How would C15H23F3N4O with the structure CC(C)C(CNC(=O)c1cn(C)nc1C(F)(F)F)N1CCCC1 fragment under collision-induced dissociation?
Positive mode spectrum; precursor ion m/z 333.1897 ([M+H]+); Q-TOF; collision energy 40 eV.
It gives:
s (> 30 %)	177.0277 [C6H4F3N2O+]
m (5–30 %)	174.0481 [C6H6F2N3O+] / 134.0353 [C6H4N3O+]
w (≤ 5 %)	154.0414 [C6H5FN3O+]
Collision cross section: 174.1
